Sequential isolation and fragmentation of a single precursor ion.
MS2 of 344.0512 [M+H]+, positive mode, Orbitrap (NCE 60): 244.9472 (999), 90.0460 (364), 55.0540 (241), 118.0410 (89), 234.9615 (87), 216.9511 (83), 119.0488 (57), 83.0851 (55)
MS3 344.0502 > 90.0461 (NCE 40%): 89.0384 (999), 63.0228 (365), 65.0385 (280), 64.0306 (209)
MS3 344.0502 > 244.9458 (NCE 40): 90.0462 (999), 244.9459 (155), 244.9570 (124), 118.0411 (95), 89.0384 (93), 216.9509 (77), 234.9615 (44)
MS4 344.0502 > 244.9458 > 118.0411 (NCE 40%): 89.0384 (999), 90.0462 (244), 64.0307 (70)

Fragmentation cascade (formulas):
C14H19INO+ -(C7H13INO)-> C7H6+
C14H19INO+ -(C6H13N)-> C8H6IO+ -(I)-> C8H6O+
{"formula": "C14H18INO", "smiles": "Cc1ccc(C(=O)N2CCC(C)CC2)cc1I"}
